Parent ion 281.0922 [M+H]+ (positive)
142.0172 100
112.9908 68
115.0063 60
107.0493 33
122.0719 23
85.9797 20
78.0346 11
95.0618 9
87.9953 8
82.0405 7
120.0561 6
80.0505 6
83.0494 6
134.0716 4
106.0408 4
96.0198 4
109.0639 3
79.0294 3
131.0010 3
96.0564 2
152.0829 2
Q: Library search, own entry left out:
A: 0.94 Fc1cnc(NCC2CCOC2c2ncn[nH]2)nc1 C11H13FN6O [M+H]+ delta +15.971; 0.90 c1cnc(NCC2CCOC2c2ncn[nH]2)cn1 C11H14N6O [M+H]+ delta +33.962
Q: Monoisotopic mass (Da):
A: 280.0839
Q: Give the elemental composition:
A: C11H13ClN6O
Q: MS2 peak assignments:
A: 142.0172 C5H5ClN3+; 115.0063 C4H4ClN2+; 112.9908 C4H2ClN2+
Q: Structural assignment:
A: Clc1cnc(NCC2CCOC2c2ncn[nH]2)nc1
Q: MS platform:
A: Bruker timsTOF Pro 2
Q: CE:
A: 60 eV
Q: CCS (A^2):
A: 157.2
